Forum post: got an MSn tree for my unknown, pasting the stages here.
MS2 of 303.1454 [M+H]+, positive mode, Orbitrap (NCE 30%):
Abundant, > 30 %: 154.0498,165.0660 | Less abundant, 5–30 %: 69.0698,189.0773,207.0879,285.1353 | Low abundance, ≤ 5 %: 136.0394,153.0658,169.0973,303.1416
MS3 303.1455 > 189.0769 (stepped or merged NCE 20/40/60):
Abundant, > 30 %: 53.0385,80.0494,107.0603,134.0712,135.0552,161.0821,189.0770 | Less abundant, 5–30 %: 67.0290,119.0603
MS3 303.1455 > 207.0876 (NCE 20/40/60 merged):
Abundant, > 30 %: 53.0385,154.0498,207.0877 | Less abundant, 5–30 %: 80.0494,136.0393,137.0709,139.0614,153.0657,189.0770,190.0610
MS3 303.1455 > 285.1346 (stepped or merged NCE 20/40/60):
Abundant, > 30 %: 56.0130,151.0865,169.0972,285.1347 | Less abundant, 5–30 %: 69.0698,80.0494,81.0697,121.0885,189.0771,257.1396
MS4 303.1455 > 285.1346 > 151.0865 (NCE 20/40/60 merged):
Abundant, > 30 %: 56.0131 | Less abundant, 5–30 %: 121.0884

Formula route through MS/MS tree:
C15H19N4O3+ -(C6H10O2)-> C9H9N4O+
C15H19N4O3+ -(C6H8O)-> C9H11N4O2+
C15H19N4O3+ -(H2O)-> C15H17N4O2+ -(C7H6N2O)-> C8H11N2O+
1. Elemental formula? C15H18N4O3
2. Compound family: Carboxylic acid derivatives
3. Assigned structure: C1(c2nc(C(=O)NCc3noc(C4CCCC4)n3)co2)CC1
4. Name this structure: N-[(5-cyclopentyl-1,2,4-oxadiazol-3-yl)methyl]-2-cyclopropyl-1,3-oxazole-4-carboxamide
